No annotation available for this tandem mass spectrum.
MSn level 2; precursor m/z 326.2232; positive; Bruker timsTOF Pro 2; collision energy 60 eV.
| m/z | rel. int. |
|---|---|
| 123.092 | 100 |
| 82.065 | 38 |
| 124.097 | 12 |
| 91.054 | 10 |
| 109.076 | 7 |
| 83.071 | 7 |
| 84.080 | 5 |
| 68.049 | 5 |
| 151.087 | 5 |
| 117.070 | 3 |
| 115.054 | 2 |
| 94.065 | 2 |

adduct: [M+H]+
neutral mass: 325.2154
diagnostic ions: 91.054 = benzyl/tropylium, 84.080 = tetrahydropyridinium (piperidine type)
formula: C20H27N3O
rdbe: 9
smiles: Cc1nn(C)c(C)c1CC(=O)N1CCCCC1Cc1ccccc1
name: 1-(2-benzylpiperidin-1-yl)-2-(1,3,5-trimethyl-1H-pyrazol-4-yl)ethan-1-one
